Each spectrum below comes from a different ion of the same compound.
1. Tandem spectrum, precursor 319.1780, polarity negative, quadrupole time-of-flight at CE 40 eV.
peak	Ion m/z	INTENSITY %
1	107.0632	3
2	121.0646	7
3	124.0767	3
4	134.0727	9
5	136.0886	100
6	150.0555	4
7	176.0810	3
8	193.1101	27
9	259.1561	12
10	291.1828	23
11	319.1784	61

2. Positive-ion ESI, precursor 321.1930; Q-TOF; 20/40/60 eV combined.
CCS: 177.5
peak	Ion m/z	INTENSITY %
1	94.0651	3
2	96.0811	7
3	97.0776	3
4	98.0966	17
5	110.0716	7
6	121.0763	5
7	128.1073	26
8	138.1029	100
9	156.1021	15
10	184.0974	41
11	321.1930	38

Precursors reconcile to 320.1853 from 319.1780 as [M-H]-; 320.1857 from 321.1930 as [M+H]+.
{"formula": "C16H24N4O3", "fragments": "from the [M-H]- precursor, 291.1828 C15H23N4O2-; 259.1561 C14H19N4O-; 193.1101 C9H13N4O-; 136.0886 C7H10N3-; 134.0727 C7H8N3-", "smiles": "COC1CCCCN(CC(=O)Nc2c3c(nn2C)CCC3)C1=O"}
